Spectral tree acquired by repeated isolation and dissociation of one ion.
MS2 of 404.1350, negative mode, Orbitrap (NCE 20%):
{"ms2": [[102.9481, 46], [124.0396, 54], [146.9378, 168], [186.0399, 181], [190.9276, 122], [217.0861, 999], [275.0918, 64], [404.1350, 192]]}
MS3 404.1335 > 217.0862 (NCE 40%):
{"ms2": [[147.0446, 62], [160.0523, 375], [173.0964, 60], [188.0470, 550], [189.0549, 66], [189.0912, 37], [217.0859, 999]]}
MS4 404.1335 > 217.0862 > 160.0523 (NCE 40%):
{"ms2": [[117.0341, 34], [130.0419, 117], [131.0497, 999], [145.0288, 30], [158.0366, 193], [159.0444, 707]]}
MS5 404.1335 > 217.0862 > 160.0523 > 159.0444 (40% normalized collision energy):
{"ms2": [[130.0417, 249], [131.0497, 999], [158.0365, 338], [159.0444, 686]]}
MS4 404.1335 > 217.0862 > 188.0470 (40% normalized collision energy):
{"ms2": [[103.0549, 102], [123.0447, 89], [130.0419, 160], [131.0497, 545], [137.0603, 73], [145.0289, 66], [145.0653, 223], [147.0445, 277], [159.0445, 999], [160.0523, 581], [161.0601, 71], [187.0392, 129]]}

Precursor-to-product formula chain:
C20H22NO8- -(C7H9NO5)-> C13H13O3- -(C3H5O)-> C10H8O2- -(H)-> C10H7O2-
C20H22NO8- -(C7H9NO5)-> C13H13O3- -(C2H5)-> C11H8O3-
{"adduct": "[M-H]-", "formula": "C20H23NO8", "smiles": "CCCc1cc(=O)oc2c(C)c(OCC(=O)NC(CCC(=O)O)C(=O)O)ccc12", "name": "EiM07-16914"}
